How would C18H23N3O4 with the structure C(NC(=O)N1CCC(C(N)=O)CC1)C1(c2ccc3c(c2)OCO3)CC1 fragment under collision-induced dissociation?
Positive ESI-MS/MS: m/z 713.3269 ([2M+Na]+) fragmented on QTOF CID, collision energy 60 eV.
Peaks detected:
151.0837 8 C6H12N2NaO+
151.0866 4 C8H11N2O+
175.0730 2
368.1587 100 C18H23N3NaO4+
CCS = 250.8
